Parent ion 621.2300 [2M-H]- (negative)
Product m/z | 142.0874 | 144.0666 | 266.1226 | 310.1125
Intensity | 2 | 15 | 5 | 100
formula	C15H21NO4S
precursor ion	C30H41N2O8S2-
smiles	Cc1ccc(CCCC(=O)NC2(C(=O)O)CCOCC2)s1
instrument	Bruker timsTOF Pro 2
collision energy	40 eV
ccs	245.9
